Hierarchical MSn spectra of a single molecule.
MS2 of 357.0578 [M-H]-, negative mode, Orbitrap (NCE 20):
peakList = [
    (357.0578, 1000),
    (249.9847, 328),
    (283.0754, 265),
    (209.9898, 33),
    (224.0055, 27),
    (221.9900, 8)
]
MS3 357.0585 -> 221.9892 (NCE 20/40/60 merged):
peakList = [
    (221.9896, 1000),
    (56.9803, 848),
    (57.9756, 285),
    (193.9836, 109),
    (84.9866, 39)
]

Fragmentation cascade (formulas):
C17H14ClN4OS- -(C8H9NO)-> C9H5ClN3S-
formula: C17H15ClN4OS
smiles: Cc1ccccc1NC(=O)CSc1n[nH]c(-c2ccc(Cl)cc2)n1
name: 2-{[3-(4-chlorophenyl)-1H-1,2,4-triazol-5-yl]sulfanyl}-N-(2-methylphenyl)acetamide
